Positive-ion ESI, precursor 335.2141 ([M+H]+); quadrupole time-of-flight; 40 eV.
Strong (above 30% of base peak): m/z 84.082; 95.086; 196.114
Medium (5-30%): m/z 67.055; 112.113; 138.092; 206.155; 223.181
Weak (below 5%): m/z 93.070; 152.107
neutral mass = 334.2057
formula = C19H27FN2O2
smiles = NCC1CCC(C(=O)N2CCCC2COc2ccc(F)cc2)CC1
